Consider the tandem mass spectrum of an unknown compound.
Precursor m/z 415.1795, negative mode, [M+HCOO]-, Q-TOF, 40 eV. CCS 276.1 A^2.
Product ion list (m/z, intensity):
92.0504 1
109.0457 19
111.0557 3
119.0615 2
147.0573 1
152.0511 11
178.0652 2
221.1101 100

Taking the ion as [M+HCOO]-, the neutral mass is 415.1795 - 44.9982 = 370.1813 Da.
Mass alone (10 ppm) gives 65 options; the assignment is C20H23FN4O2, error +2.1 ppm, RDBE 11.
Sub-formulas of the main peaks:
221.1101 C12H14FN2O-, loss of C9H10N2O3
109.0457 C7H6F-, loss of C14H18N4O4
Each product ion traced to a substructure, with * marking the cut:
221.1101 *N1CCN(C(=O)c2ccc(C)c(F)c2)CC1
109.0457 *c1ccc(C)c(F)c1
What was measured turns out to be C(=O)(c1ccc(C)c(F)c1)N1CCN(C(=O)NCc2ccncc2C)CC1, i.e. C20H23FN4O2.
